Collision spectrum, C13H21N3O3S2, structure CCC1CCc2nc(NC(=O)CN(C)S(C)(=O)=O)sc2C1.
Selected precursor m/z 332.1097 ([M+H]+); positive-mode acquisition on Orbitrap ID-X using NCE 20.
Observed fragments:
-----
332.1096[100%] [C13H22N3O3S2+]
122.0268[9%] [C3H8NO2S+]
183.0950[7%] [C9H15N2S+]
195.0948[5%] [C10H15N2S+]
44.0494[4%] [C2H6N+]
254.1322[3%] [C12H20N3OS+]
253.1246[3%] [C12H19N3OS+]
252.1165[3%] [C12H18N3OS+]
-----
